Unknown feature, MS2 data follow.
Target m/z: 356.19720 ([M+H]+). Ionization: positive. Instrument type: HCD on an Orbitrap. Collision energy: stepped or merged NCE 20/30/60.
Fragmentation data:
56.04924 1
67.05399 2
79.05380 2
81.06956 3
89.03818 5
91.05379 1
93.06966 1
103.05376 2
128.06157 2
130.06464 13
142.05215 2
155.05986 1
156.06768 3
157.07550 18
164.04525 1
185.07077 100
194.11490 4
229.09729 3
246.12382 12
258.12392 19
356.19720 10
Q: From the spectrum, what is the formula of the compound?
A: C20H25N3O3
Q: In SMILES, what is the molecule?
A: Cc1cc(C(=O)N2CCOC3(CCOCC3)CC2)ccc1-n1cccn1
